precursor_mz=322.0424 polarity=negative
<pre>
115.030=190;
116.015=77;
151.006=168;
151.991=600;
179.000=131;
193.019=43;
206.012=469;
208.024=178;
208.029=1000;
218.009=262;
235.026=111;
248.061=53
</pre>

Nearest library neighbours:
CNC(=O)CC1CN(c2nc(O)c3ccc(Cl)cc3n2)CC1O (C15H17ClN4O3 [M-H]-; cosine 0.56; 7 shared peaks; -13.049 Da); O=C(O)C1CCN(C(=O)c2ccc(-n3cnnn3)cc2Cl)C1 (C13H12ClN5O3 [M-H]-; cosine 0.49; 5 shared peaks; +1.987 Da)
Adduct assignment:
[M-H]-
What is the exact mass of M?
323.0495
Which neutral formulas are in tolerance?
C14H14ClN3O2S (+0.5 ppm), C12H16ClFNO4P (+2.2 ppm), C10H12F6NO2P (-4.0 ppm), C15H6F5N3 (+4.6 ppm), C10H20Cl2FNO3S (-8.7 ppm); 85 CHNOPSFCl formulas within 10 ppm
Give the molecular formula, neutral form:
C14H14ClN3O2S
Which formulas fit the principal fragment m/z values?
179.000 C8H4ClN2O-, 151.006 C7H4ClN2-
What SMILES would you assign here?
C=CCn1c(SCC(=O)NC)nc2ccc(Cl)cc2c1=O
Instrument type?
Bruker timsTOF Pro 2
Which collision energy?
60 eV
Collision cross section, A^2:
169.1
